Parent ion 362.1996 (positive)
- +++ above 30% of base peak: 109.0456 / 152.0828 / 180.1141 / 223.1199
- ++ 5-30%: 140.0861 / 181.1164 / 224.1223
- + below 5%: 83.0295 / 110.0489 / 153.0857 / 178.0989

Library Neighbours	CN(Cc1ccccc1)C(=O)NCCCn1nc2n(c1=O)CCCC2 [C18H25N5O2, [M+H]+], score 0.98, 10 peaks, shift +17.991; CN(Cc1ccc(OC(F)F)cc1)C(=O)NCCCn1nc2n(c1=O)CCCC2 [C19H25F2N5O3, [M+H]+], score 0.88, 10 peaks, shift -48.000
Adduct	[M+H]+
Candidate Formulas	C20H28ClN3O (+0.6 ppm), C16H29FN3O3P (-2.0 ppm), C18H24FN5O2 (+2.5 ppm), C13H30F2N3O4P (-5.2 ppm), C13H24F5N5O (+6.2 ppm); 41 CHNOPSFCl formulas within 10 ppm
Formula	C18H24FN5O2
Smiles	CN(Cc1ccc(F)cc1)C(=O)NCCCn1nc2n(c1=O)CCCC2
Instrument	Bruker timsTOF Pro 2
Collision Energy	40 eV
Ccs	189.1
